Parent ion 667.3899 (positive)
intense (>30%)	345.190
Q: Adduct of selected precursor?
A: [2M+Na]+
Q: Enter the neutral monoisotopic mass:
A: 322.2005
Q: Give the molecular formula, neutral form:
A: C16H26N4O3
Q: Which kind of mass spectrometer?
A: Bruker timsTOF Pro 2
Q: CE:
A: 20 eV
Q: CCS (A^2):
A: 256.1
